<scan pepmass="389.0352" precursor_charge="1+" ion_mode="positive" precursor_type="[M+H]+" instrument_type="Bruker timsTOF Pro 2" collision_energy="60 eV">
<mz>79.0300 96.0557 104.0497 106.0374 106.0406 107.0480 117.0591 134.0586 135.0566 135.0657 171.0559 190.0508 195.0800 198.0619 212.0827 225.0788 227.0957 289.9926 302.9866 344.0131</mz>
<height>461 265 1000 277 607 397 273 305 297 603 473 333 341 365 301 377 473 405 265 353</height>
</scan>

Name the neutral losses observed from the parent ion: CH3NO (formamide (or NH3 + CO)) to 344.0131. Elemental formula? C15H13BrN6O2. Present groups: amide; aniline nitrogen; benzene ring; pyrazole; pyrimidine; aryl bromide. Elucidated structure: c1ccc(Oc2cc(Nc3cnn(CC(N)=O)c3)ncn2)c(Br)c1.
